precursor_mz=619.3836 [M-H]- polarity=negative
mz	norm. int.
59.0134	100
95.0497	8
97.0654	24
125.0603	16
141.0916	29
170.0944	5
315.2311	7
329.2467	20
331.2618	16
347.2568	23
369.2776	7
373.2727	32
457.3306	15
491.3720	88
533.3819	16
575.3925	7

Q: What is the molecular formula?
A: C35H56O9
Q: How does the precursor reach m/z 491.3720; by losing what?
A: C5H4O4
Q: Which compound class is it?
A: Triterpenoids
Q: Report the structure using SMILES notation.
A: C=C(C)C(O)CCC(C)(O)C1(O)CCC2(C)C1C(OC(C)=O)CC1C3(C)CCC(OC(=O)CC(=O)O)C(C)(C)C3CCC12C
Q: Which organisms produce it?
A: Betula pendula
Q: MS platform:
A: Orbitrap ID-X
Q: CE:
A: NCE 15/20/60 merged
